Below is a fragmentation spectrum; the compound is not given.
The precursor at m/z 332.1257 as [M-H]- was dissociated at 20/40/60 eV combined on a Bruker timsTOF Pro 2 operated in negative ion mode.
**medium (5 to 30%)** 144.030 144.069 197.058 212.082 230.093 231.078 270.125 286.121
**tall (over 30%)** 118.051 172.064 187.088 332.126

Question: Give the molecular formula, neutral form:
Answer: C16H19N3O5
Question: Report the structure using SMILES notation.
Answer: n1c(-c2cccc(OC)c2)[nH]c(C)c1C(=O)NCC(C)(O)C(=O)O
Question: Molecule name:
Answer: 2-hydroxy-3-{[2-(3-methoxyphenyl)-5-methyl-1H-imidazol-4-yl]formamido}-2-methylpropanoic acid
